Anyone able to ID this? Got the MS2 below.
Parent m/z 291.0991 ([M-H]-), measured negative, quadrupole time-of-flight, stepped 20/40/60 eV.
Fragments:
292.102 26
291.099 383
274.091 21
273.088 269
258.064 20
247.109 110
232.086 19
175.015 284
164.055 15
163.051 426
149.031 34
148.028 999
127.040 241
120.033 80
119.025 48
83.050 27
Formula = C14H16N2O5
Smiles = Cn1c(=O)oc2cc(NC(=O)CC(C)(C)C(=O)O)ccc21
